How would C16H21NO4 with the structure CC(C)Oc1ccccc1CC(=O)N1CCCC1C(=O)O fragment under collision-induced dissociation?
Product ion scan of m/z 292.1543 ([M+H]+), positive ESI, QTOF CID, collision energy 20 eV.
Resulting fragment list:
abundant (> 30 %):
116.0709 [C5H10NO2+] / 250.1078 [C13H16NO4+]
less abundant (5–30 %):
70.0656 [C4H8N+] / 107.0495 [C7H7O+] / 135.0447 [C8H7O2+] / 204.1029 [C12H14NO2+] / 292.1549 [C16H22NO4+]
low abundance (≤ 5 %):
232.0972 [C13H14NO3+]
